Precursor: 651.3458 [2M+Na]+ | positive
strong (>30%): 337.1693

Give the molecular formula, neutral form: C19H23FN2O. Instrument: Bruker timsTOF Pro 2. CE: 20 eV. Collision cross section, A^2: 251.2.
